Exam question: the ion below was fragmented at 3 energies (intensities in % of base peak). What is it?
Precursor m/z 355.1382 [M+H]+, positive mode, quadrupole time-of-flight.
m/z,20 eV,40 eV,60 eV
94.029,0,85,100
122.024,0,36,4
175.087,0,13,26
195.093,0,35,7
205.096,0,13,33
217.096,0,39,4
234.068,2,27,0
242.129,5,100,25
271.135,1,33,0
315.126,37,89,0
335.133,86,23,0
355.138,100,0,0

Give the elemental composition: C16H17F3N4O2. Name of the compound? 6-{3-[1-methyl-4-(trifluoromethyl)-1H-imidazol-2-yl]piperidine-1-carbonyl}-1,2-dihydropyridin-2-one. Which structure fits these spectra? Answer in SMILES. Cn1cc(C(F)(F)F)nc1C1CCCN(C(=O)c2cccc(=O)[nH]2)C1.
